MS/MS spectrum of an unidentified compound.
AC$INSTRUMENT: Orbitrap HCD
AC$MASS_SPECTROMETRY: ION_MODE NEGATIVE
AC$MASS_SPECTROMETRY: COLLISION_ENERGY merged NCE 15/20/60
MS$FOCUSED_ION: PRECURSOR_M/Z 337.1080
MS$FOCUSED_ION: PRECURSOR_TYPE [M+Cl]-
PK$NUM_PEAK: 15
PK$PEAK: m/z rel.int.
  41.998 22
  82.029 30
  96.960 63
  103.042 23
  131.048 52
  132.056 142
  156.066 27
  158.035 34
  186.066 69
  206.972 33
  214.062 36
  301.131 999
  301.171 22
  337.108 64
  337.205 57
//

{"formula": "C15H18N4O3", "smiles": "COCCN1CC(C(=O)Nc2ccc3[nH]ncc3c2)CC1=O"}
